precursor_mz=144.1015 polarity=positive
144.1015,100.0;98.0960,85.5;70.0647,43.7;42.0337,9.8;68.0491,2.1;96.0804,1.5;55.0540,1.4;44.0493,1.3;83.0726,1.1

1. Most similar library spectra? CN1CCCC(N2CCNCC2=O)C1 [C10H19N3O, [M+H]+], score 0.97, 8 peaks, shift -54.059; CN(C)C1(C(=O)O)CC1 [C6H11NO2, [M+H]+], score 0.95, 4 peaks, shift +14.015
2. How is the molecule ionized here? [M+H]+
3. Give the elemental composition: C7H13NO2
4. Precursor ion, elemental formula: C7H14NO2+
5. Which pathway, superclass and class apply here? Alkaloids; Ornithine alkaloids
6. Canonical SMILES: C1CCN(C)C(C(=O)O)C1
7. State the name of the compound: 1-Methylpiperidine-2-carboxylic acid
8. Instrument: Orbitrap ID-X
9. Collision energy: stepped or merged NCE 15/20/60
